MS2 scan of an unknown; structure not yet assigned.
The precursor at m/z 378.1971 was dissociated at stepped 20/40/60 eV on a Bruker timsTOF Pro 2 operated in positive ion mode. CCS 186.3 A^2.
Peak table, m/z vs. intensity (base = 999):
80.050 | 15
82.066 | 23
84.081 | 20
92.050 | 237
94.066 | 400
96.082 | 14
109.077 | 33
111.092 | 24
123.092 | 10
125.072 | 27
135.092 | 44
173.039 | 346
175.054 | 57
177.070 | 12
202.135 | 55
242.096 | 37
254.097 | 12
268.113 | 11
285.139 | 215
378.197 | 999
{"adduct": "[M+H]+", "formula": "C18H27N5O2S", "smiles": "Cc1nn(C)c(C)c1S(=O)(=O)N1CCC(CN(C)Cc2cccnc2)C1"}
